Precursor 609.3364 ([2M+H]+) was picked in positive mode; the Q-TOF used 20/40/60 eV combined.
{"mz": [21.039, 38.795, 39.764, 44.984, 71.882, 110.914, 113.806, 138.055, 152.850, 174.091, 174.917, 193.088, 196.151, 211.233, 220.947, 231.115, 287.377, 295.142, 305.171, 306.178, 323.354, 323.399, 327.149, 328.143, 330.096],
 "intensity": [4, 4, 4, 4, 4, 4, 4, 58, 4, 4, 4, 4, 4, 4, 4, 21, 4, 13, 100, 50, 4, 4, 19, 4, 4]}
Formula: C14H20N6O2
Precursor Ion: C28H41N12O4+
Rdbe: 8
Smiles: CN(C)C(=O)N1CCC(c2nc(-c3nccn3C)no2)CC1
